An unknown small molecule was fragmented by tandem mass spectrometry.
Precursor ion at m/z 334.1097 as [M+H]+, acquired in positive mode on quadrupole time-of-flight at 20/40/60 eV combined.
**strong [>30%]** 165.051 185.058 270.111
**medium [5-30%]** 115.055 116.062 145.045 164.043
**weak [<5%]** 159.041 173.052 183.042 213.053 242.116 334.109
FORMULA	C15H18F3NO2S
GROUPS	amide, benzene ring, trifluoromethyl
SMILES	CC(CNC(=O)C1(c2cccc(C(F)(F)F)c2)CC1)S(C)=O
